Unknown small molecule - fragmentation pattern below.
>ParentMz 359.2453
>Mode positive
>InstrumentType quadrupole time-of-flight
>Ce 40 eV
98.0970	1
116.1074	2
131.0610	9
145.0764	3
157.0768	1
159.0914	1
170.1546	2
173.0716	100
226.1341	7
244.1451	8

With [M+H]+ as the ion type, we get M = 359.2453 - 1.0073 = 358.2380.
How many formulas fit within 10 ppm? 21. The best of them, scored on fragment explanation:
C20H30N4O2 +3.2 ppm, 100%
C15H31ClN8 +5.6 ppm, 84%
C17H31F5N2 -7.6 ppm, 81%
Formula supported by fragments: C20H30N4O2, +3.2 ppm, RDBE 8.
Identify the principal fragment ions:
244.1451 C14H18N3O+, loss of C6H13NO
226.1341 C14H16N3+, loss of C6H15NO2
173.0716 C10H9N2O+, loss of C10H22N2O
131.0610 C8H7N2+, loss of C12H24N2O2
The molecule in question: 3-(1H-1,3-benzodiazol-2-yl)-N-[2-(2,6-dimethylmorpholin-4-yl)-2-methylpropyl]propanamide (C20H30N4O2), SMILES CC1CN(C(C)(C)CNC(=O)CCc2nc3ccccc3[nH]2)CC(C)O1.
